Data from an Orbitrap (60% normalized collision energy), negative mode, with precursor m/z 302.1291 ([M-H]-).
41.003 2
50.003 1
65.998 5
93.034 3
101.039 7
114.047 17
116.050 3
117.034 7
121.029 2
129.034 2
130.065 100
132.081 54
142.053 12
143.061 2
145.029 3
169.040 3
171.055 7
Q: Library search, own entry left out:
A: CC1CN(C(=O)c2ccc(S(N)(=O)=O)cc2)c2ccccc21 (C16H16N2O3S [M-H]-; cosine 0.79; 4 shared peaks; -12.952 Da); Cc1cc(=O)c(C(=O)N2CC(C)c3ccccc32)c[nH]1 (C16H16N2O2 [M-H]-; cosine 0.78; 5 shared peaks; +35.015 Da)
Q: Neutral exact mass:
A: 303.1372
Q: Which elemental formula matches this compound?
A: C19H17N3O
Q: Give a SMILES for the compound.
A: CC1CN(C(=O)c2cn[nH]c2-c2ccccc2)c2ccccc21
